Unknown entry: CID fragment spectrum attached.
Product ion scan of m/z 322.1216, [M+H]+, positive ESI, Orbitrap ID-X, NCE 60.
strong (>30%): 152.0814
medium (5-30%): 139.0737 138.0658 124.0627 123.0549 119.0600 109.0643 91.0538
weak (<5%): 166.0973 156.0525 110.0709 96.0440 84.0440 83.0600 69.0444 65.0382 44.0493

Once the [M+H]+ adduct is accounted for, M = 322.1216 - 1.0073 = 321.1143 Da.
For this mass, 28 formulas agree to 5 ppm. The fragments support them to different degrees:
C15H19N3O3S -1.2 ppm, 100%
C12H17F2N3O5 +2.2 ppm, 100%
C12H20FN3O4S -4.8 ppm, 100%
Product-ion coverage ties C15H19N3O3S with C12H17F2N3O5; formula assigned as C15H19N3O3S (-1.2 ppm, RDBE 8).
Peak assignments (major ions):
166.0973 C8H12N3O+, loss of C7H8O2S
152.0814 C7H10N3O+, loss of C8H10O2S
139.0737 C6H9N3O+, loss of C9H11O2S
138.0658 C6H8N3O+, loss of C9H12O2S
124.0627 C6H8N2O+, loss of C9H12NO2S
123.0549 C6H7N2O+, loss of C9H13NO2S
119.0600 C7H7N2+, loss of C8H13NO3S
110.0709 C5H8N3+, loss of C10H12O3S
91.0538 C7H7+, loss of C8H13N3O3S
Candidate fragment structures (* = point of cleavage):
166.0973 *N(CC)c1nc(C)cc(OC)n1
139.0737 *N(*)c1nc(C)cc(OC)n1
138.0658 *N(*)c1nc(C)cc(OC)n1
124.0627 *c1nc(C)cc(OC)n1
This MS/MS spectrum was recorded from CCN(c1nc(C)cc(OC)n1)S(=O)(=O)c1ccc(C)cc1, which has the formula C15H19N3O3S.
